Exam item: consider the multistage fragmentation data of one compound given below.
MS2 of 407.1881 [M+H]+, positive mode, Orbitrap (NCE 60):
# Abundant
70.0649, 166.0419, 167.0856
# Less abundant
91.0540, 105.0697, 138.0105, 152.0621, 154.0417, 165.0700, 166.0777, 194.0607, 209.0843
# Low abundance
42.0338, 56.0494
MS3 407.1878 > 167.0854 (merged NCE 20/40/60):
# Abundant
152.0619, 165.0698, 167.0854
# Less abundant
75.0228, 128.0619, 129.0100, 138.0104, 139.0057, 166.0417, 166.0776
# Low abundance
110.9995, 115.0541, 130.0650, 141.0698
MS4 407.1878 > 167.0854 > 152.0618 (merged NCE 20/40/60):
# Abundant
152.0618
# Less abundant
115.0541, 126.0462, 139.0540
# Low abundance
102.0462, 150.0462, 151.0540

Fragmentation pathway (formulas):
C25H28ClN2O+ -(C12H17ClN2O)-> C13H11+ -(CH3)-> C12H8+
1. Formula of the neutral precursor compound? C25H27ClN2O
2. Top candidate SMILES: OC(CN1CCN(c2cccc(Cl)c2)CC1)C(c1ccccc1)c1ccccc1
